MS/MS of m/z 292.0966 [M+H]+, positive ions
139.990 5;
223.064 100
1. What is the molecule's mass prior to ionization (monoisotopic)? 291.0887
2. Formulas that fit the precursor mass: C6H13F4N7S (+1.4 ppm), C13H14ClN5O (+2.2 ppm), C13H16F3NOS (-3.9 ppm), C9H20F2NO3PS (+8.1 ppm), C8H16F3N3O3S (+9.9 ppm); 43 CHNOPSFCl formulas within 10 ppm
3. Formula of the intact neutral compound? C13H14ClN5O
4. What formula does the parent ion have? C13H15ClN5O+
5. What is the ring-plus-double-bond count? 9
6. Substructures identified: amide, pyridine, pyrrolidine, aryl chloride
7. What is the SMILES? O=C(c1ccncc1Cl)N1CCCC1Cn1ccnn1
8. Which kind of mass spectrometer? Bruker timsTOF Pro 2
9. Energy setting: 20 eV
10. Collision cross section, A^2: 164.3
